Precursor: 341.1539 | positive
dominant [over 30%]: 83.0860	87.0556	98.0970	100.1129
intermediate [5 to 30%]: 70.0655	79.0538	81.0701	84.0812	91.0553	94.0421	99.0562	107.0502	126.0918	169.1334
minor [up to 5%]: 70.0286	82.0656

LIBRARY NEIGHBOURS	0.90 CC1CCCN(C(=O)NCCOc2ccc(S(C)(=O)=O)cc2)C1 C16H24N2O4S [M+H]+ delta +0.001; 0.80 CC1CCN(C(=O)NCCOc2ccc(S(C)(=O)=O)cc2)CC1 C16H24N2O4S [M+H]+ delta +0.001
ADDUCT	[M+H]+
NEUTRAL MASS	340.1457
FORMULA	C16H24N2O4S
GROUPS	sulfone; urea; benzene ring; piperidine
SMILES	CC1CCCCN1C(=O)NCCOc1ccc(S(C)(=O)=O)cc1
INSTRUMENT	Bruker timsTOF Pro 2
COLLISION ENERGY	60 eV
CCS	189.2
